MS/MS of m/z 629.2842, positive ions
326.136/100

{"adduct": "[2M+Na]+", "formula": "C17H21NO4", "instrument": "Bruker timsTOF Pro 2", "collision_energy": "20/40/60 eV combined", "ccs": "239.4"}
